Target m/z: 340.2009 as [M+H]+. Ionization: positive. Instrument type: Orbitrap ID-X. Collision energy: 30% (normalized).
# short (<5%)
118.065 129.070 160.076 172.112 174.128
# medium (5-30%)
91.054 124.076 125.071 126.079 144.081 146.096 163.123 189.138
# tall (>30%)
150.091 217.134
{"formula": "C20H25N3O2", "smiles": "CCC(Cc1ccccc1)=NNC(=O)C(C)Nc1ccccc1OC"}
